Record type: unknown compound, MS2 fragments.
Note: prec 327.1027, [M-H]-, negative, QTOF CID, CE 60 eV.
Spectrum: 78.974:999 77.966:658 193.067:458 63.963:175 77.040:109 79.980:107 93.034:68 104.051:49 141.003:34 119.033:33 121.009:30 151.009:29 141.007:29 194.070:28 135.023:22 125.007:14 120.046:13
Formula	C14H20N2O5S
Groups	carboxylic acid, sulfonamide, benzene ring, morpholine
Smiles	O=C(O)c1cccc(CNS(=O)(=O)N2CCOC(C)(C)C2)c1
